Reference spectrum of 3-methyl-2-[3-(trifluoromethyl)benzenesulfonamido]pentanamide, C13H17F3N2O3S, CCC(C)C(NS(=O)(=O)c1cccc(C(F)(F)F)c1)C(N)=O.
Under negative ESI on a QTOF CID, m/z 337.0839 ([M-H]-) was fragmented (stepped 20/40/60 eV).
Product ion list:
Major	337.0843, 208.9891, 145.0271
Moderate	273.1227, 224.0002, 160.0381
Minor	161.0221
CCS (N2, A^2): 168.6
